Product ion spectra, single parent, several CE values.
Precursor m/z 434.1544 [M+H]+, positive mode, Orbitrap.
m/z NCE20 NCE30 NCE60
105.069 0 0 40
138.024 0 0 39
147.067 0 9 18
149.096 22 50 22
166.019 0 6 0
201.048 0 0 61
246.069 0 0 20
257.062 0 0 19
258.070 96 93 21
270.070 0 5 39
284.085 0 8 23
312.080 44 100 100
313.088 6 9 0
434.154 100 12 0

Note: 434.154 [C24H24N3O3S+] is the top peak at low CE, replaced by 312.080 [C16H14N3O2S+] once the energy is high.
Peak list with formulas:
312.080 C16H14N3O2S+, 284.085 C15H14N3OS+, 270.070 C14H12N3OS+, 258.070 C13H12N3OS+, 201.048 C11H9N2S+, 149.096 C10H13O+, 147.067 C9H9NO+, 138.024 C6H6N2S+
From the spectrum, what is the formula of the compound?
C24H23N3O3S
Proposed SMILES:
Cc1ccc(C)c(OC(C)C(=O)Nc2ccc(-c3csc4nc(C)cc(=O)n34)cc2)c1
